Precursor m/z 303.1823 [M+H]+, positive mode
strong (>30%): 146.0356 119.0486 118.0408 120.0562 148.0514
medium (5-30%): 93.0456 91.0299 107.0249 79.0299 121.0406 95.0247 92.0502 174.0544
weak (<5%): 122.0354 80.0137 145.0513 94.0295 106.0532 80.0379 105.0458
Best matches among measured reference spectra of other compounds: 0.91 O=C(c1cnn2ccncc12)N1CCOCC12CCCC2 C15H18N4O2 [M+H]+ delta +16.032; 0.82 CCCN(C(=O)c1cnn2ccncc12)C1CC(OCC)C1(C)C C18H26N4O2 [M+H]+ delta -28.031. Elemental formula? C16H22N4O2. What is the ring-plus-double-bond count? 8. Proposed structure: COCCN(C(=O)c1cnn2ccncc12)C1CCC(C)C1. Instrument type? Bruker timsTOF Pro 2. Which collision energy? 60 eV. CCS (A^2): 175.4.
